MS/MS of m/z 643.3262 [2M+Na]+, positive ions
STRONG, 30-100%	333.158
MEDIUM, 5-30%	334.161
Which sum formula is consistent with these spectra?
C19H22N2O2
Which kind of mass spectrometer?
Bruker timsTOF Pro 2
Collision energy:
20 eV
Collision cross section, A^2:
257.2
